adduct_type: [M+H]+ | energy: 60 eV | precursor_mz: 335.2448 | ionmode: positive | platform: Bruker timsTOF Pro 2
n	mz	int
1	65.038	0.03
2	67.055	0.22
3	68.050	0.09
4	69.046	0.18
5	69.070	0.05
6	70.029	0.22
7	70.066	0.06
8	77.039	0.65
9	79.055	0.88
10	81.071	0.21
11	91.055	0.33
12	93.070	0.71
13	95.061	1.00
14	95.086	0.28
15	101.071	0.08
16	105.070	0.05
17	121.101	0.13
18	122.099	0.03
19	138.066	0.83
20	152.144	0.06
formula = C18H30N4O2
smiles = CCOC1CC(N(C)C(=O)NCCn2cccn2)C12CCCCC2
